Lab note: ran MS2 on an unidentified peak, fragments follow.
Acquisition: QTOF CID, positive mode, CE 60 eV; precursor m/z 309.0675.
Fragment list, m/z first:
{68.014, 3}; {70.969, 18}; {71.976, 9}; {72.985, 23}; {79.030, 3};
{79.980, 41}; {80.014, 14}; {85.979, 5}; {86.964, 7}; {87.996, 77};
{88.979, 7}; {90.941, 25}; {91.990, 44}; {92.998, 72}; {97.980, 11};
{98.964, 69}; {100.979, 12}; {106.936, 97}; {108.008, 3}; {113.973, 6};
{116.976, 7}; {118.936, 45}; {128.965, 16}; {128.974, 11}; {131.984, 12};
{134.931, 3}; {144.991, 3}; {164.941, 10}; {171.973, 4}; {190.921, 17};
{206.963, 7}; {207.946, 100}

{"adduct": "[M+H]+", "formula": "C11H17ClN2O4S", "smiles": "CCCCN(CC)C(=O)c1cc(S(N)(=O)=O)c(Cl)o1"}
